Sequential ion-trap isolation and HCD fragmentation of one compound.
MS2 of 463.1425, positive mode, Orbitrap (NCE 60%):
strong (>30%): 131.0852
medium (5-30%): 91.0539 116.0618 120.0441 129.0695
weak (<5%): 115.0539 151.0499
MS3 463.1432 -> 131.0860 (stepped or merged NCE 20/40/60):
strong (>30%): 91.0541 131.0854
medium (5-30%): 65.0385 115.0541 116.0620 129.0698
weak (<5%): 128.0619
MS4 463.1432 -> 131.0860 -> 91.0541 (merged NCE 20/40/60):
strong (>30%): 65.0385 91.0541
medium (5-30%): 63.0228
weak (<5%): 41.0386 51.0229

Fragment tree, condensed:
C24H23N4O4S+ -(C14H12N4O4S)-> C10H11+ -(C3H4)-> C7H7+
Q: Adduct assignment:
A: [M+H]+
Q: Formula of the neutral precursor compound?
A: C24H22N4O4S
Q: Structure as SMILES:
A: O=C(NCc1ccc2c(c1)CCC2)c1ccc(NS(=O)(=O)c2ccc3[nH]c(=O)[nH]c3c2)cc1
